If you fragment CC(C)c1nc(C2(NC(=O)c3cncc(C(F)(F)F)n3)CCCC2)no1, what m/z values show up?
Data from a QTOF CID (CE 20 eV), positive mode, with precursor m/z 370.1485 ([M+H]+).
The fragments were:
109.0769,24
179.1187,100
192.0388,13 "C6H5F3N3O+"
258.0856,66 "C11H11F3N3O+"
300.1082,3 "C12H13F3N5O+"
370.1498,29 "C16H19F3N5O2+"
Ion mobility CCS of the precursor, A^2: 183.1
